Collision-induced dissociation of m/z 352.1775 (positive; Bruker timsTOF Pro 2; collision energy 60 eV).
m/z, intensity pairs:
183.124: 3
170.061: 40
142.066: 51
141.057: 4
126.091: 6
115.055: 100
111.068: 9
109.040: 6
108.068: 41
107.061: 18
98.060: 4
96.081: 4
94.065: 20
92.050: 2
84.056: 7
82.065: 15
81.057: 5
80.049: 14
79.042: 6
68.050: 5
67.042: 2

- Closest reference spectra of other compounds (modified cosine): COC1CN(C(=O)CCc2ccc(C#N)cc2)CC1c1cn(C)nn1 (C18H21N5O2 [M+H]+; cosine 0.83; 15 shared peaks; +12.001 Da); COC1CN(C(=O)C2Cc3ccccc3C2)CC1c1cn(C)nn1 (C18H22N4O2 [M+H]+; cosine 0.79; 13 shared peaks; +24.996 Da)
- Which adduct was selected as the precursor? [M+H]+
- Deduce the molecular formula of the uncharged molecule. C19H21N5O2
- Label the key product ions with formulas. 170.061 C11H8NO+, 142.066 C10H8N+, 109.040 C5H5N2O+, 108.068 C6H8N2+, 107.061 C6H7N2+, 84.056 C3H6N3+, 82.065 C5H8N+, 80.049 C5H6N+
- Predicted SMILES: COC1CN(C(=O)c2c[nH]cc2-c2ccccc2)CC1c1cn(C)nn1
